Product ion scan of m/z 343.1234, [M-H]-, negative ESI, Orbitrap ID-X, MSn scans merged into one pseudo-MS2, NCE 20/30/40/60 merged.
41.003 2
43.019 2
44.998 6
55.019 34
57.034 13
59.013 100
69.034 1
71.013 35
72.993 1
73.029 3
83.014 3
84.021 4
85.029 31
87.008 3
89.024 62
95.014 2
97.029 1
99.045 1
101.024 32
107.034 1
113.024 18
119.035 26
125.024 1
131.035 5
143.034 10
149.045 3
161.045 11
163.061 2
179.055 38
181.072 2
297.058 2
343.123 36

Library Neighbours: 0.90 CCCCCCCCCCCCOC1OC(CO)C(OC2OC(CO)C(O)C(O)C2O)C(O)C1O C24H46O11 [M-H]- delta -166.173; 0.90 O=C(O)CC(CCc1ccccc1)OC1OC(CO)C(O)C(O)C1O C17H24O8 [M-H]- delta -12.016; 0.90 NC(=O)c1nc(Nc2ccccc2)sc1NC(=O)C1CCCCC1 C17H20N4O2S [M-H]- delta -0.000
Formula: C12H24O11
Diagnostic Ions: 113.024 = hexuronic-acid or hexose ring fragment, 59.013 = acetate or sugar cross-ring ion
Rdbe: 1
Np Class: Carbohydrates > Saccharides
Smiles: OCC(O)C(O)C(OC1OC(CO)C(O)C(O)C1O)C(O)CO
Reported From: Helianthus annuus
